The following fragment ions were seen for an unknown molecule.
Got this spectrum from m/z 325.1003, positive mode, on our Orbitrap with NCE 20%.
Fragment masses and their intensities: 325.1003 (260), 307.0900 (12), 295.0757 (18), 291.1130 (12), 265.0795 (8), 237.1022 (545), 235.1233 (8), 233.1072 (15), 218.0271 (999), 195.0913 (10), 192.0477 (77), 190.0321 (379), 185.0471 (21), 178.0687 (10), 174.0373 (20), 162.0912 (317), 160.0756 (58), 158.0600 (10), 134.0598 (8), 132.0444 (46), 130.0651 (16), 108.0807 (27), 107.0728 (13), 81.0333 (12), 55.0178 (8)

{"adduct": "[M+H]+", "fragments": "237.1022 C15H13N2O+, 218.0271 C11H8NO2S+, 192.0477 C10H10NOS+, 190.0321 C10H8NOS+, 162.0912 C10H12NO+, 160.0756 C10H10NO+, 132.0444 C8H6NO+", "formula": "C18H16N2O2S", "rdbe": "12", "smiles": "Cc1ccc(N2C(=O)CCSC23C(=O)Nc2ccccc23)cc1", "name": "2,4'-dioxo-3'-(4-methylphenyl)-spiro[indoline-3,2'-[1,3]-thiazinane]"}
